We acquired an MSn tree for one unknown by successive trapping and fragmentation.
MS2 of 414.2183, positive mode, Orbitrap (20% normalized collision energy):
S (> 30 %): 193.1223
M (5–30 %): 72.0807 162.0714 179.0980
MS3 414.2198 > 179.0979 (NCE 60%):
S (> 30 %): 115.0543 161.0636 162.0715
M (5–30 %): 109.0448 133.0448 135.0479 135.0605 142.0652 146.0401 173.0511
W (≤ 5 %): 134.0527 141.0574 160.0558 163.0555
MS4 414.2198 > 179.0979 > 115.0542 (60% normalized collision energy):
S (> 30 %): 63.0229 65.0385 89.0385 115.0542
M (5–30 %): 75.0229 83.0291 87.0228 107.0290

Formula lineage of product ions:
C23H29FN3O3+ -(C13H17NO3)-> C10H12FN2+ -(CH5FN2)-> C9H7+
Q: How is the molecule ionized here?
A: [M+H]+
Q: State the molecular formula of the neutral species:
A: C23H28FN3O3
Q: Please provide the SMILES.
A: COc1ccc(C(NC(=O)NCCc2c[nH]c3ccc(F)cc23)C(C)C)cc1OC
